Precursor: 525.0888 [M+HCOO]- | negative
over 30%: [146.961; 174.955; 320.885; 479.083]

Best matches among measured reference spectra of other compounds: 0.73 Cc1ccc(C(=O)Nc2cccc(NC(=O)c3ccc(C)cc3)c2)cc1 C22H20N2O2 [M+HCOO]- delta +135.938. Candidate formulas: C21H20O13 (+0.4 ppm), C18H21FO14 (-2.0 ppm), C18H27Cl2N4O3PS (-2.6 ppm), C17H20Cl2F2N6O4 (+3.1 ppm); 245 CHNOPSFCl formulas within 5 ppm. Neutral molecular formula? C21H20O13. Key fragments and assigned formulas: 479.083 C21H19O13-. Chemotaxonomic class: Flavonoids / Flavonoid glycosides. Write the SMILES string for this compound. O=c1c(O)c(-c2ccc(O)c(O)c2)oc2cc(OC3OC(CO)C(O)C(O)C3O)c(O)c(O)c12. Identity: Quercetagitrin. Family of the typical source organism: Asteraceae. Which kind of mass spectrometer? Orbitrap ID-X. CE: stepped or merged NCE 15/20/60.
